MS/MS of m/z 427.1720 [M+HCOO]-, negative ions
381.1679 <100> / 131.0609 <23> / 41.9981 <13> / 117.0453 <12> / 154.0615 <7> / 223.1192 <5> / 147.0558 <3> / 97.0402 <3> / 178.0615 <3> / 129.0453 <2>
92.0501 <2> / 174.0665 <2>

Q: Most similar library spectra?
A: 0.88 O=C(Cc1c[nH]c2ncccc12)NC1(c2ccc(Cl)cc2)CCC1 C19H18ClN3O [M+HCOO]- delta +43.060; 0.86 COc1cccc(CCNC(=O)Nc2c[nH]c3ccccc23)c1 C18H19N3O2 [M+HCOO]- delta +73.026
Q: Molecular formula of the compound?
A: C19H22N6O3
Q: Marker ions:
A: 41.9981 = cyanate
Q: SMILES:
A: Cn1c(N2CCC(NC(=O)Cn3cnc4ccccc43)C2)cc(=O)n(C)c1=O
Q: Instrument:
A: Orbitrap ID-X
Q: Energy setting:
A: merged NCE 15/20/60
